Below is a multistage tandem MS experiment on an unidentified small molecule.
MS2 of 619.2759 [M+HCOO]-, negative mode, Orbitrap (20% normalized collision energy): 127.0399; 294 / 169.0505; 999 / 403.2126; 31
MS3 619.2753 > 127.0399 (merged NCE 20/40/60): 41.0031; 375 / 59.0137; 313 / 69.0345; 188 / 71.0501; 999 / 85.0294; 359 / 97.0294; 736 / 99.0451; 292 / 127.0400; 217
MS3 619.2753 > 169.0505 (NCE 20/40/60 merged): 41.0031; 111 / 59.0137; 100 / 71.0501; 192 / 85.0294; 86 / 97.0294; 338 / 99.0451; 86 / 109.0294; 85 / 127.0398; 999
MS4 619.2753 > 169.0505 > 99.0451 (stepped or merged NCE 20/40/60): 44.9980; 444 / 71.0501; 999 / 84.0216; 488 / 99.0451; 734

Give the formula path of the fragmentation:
C32H43O12- -(C26H36O9)-> C6H7O3-
C32H43O12- -(C24H34O8)-> C8H9O4- -(C3H2O2)-> C5H7O2-
FORMULA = C31H42O10
CLASS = Lipids and lipid-like molecules > Steroids and steroid derivatives > Steroid lactones
NP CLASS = Terpenoids > Steroids
SMILES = C12CCC3C(CCC4(C)C(C5=CC(=O)OC5)CCC34O)C1(C=O)CC1OC3(O)C(OC(C)=O)CC(C)OC3OC1C2
NAME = Asclepin
